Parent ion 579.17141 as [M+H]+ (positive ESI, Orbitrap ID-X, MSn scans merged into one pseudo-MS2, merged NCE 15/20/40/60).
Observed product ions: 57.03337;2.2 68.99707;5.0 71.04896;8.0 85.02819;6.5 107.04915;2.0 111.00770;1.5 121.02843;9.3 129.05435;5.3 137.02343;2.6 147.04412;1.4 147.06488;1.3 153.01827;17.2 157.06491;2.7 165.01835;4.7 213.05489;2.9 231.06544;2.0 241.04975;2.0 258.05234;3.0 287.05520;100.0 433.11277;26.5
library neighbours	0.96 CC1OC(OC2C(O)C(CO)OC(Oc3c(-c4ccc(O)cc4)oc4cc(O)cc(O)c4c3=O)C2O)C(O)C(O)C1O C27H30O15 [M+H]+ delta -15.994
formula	C27H30O14
neutral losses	C6H10O4 (an anhydro-deoxyhexose) to 433.11277
class	Phenylpropanoids and polyketides > Flavonoids > Flavonoid glycosides
np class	Shikimates and Phenylpropanoids > Flavonoids > Flavonols
groups	phenol; alcohol; glycoside; benzene ring
name	Kaempferitrin
smiles	CC1OC(Oc2cc(O)c3c(=O)c(OC4OC(C)C(O)C(O)C4O)c(-c4ccc(O)cc4)oc3c2)C(O)C(O)C1O
reported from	Arabidopsis thaliana, Chenopodiastrum murale and others
